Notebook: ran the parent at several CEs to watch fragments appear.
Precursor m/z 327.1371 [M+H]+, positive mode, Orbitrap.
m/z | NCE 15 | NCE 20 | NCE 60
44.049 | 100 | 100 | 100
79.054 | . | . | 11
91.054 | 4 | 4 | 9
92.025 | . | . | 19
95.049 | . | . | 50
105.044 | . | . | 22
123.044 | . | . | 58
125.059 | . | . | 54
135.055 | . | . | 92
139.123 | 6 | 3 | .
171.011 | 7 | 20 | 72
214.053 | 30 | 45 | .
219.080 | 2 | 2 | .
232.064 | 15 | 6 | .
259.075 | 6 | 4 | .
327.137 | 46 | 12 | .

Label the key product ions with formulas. 214.053 C9H12NO3S+; 171.011 C7H7O3S+; 95.049 C6H7O+; 92.025 C6H4O+; 79.054 C6H7+; 44.049 C2H6N+
Molecular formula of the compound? C15H22N2O4S
Structure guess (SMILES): S(=O)(=O)(c1ccc(OC)cc1)N(C)CC(=O)NC1CCCC1
